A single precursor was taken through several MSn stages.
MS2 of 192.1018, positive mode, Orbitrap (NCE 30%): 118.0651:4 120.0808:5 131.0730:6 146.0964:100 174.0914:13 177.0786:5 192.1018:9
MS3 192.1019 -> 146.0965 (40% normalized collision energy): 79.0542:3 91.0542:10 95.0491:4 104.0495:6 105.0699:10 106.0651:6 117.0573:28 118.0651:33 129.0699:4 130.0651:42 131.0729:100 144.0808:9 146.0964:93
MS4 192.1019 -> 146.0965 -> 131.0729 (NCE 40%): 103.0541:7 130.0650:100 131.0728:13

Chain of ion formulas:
C11H14NO2+ -(CH2O2)-> C10H12N+ -(CH3)-> C9H9N+
{"adduct": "[M+H]+", "formula": "C11H13NO2", "smiles": "CN1CC(C(=O)O)Cc2ccccc21", "name": "1-methyl-1,2,3,4-tetrahydroquinoline-3-carboxylic acid"}
